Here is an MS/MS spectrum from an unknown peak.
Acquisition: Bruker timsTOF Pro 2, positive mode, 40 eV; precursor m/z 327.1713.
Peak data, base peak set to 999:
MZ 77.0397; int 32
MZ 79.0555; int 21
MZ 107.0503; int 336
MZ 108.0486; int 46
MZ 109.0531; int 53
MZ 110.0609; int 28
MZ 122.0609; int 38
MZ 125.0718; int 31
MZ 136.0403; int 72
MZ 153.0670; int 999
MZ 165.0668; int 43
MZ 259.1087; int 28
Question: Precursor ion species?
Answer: [M+H]+
Question: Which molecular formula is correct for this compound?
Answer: C19H22N2O3
Question: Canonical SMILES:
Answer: Cn1ccc(C(=O)NCc2ccccc2OC2CCCC2)cc1=O
Question: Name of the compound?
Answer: N-{[2-(cyclopentyloxy)phenyl]methyl}-1-methyl-2-oxo-1,2-dihydropyridine-4-carboxamide
